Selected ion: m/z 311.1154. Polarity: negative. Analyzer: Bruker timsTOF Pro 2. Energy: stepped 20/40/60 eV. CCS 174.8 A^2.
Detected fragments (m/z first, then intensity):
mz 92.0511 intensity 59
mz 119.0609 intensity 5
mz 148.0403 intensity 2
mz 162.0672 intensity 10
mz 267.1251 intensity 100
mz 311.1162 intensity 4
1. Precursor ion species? [M-H]-
2. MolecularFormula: C16H16N4O3
3. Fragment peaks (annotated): 267.1251 C15H15N4O-; 162.0672 C8H8N3O-; 119.0609 C7H7N2-; 92.0511 C6H6N-
4. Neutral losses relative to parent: CO2 (carbon dioxide) to 267.1251
5. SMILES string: O=C(NC(Cc1ccncc1)C(=O)O)c1ccnc(C2CC2)n1
